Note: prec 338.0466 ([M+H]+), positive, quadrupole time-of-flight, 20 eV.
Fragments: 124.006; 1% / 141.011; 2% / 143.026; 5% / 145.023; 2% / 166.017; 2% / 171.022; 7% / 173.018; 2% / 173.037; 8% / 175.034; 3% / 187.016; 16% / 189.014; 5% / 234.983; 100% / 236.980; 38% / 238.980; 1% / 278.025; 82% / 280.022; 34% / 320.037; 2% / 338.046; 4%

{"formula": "C12H16ClNO6S", "smiles": "COc1cc(OC)c(S(=O)(=O)N(C)CCC(=O)O)cc1Cl"}
